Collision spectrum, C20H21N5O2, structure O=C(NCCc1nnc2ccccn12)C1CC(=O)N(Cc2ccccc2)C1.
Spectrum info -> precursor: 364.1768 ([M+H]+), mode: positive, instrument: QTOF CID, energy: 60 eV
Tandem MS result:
146.0719 (999, C8H8N3+), 91.0547 (962, C7H7+), 93.0452 (441, C5H5N2+), 134.0721 (268, C7H8N3+), 94.0529 (158, C5H6N2+), 163.0986 (119, C8H11N4+), 107.0610 (29, C6H7N2+), 133.0645 (27, C9H9O+)
